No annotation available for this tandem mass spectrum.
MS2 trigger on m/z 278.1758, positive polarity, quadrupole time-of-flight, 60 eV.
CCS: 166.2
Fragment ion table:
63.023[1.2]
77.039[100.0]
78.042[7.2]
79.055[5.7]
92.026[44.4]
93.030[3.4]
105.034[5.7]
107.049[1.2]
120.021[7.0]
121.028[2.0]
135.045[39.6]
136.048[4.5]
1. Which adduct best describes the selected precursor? [M+H]+
2. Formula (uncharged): C16H23NO3
3. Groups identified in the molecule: amide; methoxy; benzene ring; piperidine
4. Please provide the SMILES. CCOCC1CCN(C(=O)c2ccccc2OC)CC1
5. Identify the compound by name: 4-(ethoxymethyl)-1-(2-methoxybenzoyl)piperidine
